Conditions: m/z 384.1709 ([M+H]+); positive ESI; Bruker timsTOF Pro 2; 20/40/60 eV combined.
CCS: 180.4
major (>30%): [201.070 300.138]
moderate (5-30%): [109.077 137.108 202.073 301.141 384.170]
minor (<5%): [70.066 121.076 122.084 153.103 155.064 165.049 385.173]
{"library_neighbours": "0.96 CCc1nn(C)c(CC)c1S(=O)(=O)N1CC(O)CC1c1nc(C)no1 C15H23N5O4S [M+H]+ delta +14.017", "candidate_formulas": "C18H27Cl2N5 (-1.9 ppm), C10H24F3N5O7 (+2.2 ppm), C16H25N5O4S (+2.3 ppm), C9H19F6N9O (+5.1 ppm), C20H17N9 (+7.7 ppm); 83 CHNOPSFCl formulas within 10 ppm", "formula": "C16H25N5O4S", "fragments": "300.138 C13H22N3O3S+, 137.108 C8H13N2+, 109.077 C6H9N2+", "smiles": "CCc1nn(C)c(CC)c1S(=O)(=O)N1CC(OC)CC1c1nc(C)no1"}
